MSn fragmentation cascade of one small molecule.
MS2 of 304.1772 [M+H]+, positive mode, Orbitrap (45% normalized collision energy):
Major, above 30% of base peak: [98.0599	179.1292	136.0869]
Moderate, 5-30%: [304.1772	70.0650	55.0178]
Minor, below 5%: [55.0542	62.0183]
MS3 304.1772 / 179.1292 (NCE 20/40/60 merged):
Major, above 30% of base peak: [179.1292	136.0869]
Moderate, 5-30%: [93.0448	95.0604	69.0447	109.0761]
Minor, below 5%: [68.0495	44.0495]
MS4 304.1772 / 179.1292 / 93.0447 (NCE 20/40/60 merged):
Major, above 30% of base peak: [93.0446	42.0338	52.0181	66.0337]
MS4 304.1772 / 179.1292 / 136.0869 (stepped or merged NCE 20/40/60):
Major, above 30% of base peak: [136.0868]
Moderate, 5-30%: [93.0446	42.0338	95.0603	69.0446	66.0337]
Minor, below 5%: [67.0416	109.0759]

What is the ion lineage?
C15H22N5O2+, minus C6H7NO2 gives C9H15N4+, minus C4H10N2 gives C5H5N2+
C15H22N5O2+, minus C6H7NO2 gives C9H15N4+, minus C2H5N gives C7H10N3+
{"formula": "C15H21N5O2", "smiles": "Cc1nccc(N2CCN(C(=O)C3CCCC(=O)N3)CC2)n1"}
